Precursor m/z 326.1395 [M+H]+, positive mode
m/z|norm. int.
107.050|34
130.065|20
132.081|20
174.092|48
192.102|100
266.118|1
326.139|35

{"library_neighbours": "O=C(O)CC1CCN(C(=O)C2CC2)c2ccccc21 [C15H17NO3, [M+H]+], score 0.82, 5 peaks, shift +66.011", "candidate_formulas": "C19H19NO4 (+2.5 ppm), C17H21F2NOS (+3.2 ppm), C11H23N3O6S (+4.5 ppm), C13H20N5O3P (+5.7 ppm); 44 CHNOPSFCl formulas within 10 ppm", "formula": "C19H19NO4", "precursor_ion": "C19H20NO4+", "groups": "carboxylic acid, amide, phenol, benzene ring", "smiles": "O=C(O)CC1CCN(C(=O)Cc2ccc(O)cc2)c2ccccc21", "instrument": "Bruker timsTOF Pro 2", "collision_energy": "20 eV", "ccs": "174.7"}
